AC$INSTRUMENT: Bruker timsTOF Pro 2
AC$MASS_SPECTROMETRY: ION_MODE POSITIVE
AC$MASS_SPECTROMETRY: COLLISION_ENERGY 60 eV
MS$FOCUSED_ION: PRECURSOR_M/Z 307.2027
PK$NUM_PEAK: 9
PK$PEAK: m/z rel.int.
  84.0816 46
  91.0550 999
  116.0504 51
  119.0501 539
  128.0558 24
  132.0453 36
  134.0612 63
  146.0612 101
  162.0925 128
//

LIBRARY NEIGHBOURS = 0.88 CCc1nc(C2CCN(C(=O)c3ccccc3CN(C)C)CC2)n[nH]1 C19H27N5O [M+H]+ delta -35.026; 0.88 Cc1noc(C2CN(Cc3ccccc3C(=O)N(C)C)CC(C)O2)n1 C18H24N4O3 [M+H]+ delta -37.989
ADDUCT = [M+H]+
FORMULA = C17H26N2O3
DIAGNOSTIC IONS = 91.0550 = benzyl/tropylium
SMILES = CN(C)C(=O)c1ccccc1CN1CC(CO)OC(C)(C)C1
